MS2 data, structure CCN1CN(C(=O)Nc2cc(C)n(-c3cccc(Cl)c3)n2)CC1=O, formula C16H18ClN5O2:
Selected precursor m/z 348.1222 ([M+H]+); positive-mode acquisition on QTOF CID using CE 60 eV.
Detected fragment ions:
#mass/charge|abundance|Annotation
130.066|0.31|
131.073|0.51|
164.027|0.45|
165.023|0.35|
167.031|0.32|
234.044|1.00|C11H9ClN3O+
CCS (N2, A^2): 190.1
